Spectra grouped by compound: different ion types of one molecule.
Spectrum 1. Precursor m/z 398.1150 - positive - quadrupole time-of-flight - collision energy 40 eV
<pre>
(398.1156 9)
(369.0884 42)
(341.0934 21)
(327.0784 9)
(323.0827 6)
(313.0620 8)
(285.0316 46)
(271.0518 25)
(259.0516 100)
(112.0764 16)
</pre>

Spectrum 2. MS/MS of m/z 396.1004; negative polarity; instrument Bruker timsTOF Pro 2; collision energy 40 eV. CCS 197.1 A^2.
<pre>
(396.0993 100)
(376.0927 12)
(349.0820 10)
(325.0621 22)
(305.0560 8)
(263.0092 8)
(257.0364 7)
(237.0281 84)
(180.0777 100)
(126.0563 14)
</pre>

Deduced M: 397.1077 from 398.1150 as [M+H]+, 397.1077 from 396.1004 as [M-H]-.
What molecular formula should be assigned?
C18H18F3N3O2S
Interpreted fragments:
from the [M+H]+ precursor, 369.0884 C17H16F3N2O2S+, 341.0934 C16H16F3N2OS+, 285.0316 C12H8F3N2OS+, 271.0518 C12H10F3N2S+, 259.0516 C11H10F3N2S+
Compound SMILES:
Cc1nc(NC(=O)C2(C)CCC(=O)NC2)sc1Cc1ccc(F)c(F)c1F
